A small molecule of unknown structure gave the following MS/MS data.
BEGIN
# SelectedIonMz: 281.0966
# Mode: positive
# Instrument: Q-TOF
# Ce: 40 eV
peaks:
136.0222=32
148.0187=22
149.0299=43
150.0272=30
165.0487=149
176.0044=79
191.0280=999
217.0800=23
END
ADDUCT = [M+H]+
FORMULA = C13H16N2O3S
GROUPS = alcohol; benzene ring; thiazole
SMILES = Cn1c(=NC(=O)C(O)C(C)(C)O)sc2ccccc21
